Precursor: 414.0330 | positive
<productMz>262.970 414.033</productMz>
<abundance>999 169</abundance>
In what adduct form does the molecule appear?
[M+H]+
Neutral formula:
C20H16BrNO4
Key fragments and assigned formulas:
262.970 C12H8BrO2+
Q: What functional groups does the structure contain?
amide, methoxy, benzene ring, aryl bromide
Which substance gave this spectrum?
4-bromo-N-(2,3-dihydro-1,4-benzodioxin-6-yl)-3-methoxynaphthalene-2-carboxamide
Any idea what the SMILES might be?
COc1c(C(=O)Nc2ccc3c(c2)OCCO3)cc2ccccc2c1Br
Instrument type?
Orbitrap ID-X
Energy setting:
NCE 20
